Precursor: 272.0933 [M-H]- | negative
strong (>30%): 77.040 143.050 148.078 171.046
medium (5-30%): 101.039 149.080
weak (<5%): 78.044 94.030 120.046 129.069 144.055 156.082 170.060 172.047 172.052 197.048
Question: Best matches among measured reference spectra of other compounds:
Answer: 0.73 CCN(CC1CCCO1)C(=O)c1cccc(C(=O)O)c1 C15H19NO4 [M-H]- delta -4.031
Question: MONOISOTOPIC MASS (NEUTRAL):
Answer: 273.1001
Question: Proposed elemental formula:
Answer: C15H15NO4
Question: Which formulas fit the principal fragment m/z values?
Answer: 171.046 C11H7O2-; 148.078 C9H10NO-; 143.050 C10H7O-; 120.046 C7H6NO-; 77.040 C6H5-
Question: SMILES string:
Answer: OC(=O)c1cccc(C(=O)N(CC)Cc2ccoc2)c1
Question: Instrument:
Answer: Bruker timsTOF Pro 2
Question: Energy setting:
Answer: 40 eV
Question: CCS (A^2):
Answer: 166.7
